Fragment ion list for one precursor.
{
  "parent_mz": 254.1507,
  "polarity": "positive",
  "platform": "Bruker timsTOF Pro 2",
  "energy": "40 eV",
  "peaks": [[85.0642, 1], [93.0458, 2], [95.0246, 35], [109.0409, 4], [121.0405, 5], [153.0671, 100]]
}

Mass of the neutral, [M+H]+ basis: 254.1507 - 1.0073 = 253.1434 Da
Neutral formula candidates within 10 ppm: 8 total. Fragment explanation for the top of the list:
C9H20FN3O4 -1.4 ppm, 100%
C12H19N3O3 +3.1 ppm, 100%
C10H24NO4P -3.4 ppm, 100%
C11H24ClNO3 -4.1 ppm, 99%
Equal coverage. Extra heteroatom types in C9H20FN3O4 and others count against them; C12H19N3O3 stands (+3.1 ppm, RDBE 5).
Main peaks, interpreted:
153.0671 C7H9N2O2+, loss of C5H11NO
121.0405 C6H5N2O+, loss of C6H15NO2
109.0409 C5H5N2O+, loss of C7H15NO2
95.0246 C4H3N2O+, loss of C8H17NO2
Substructures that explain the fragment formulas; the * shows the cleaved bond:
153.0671 *C(=O)c1ccn(CCOC)n1
121.0405 *CCn1ccc(C(*)=O)n1
95.0246 *C(=O)c1ccn(*)n1
Hit: 1-(2-methoxyethyl)-N-[(oxolan-2-yl)methyl]-1H-pyrazole-3-carboxamide, C12H19N3O3, COCCn1ccc(C(=O)NCC2CCCO2)n1
Alternative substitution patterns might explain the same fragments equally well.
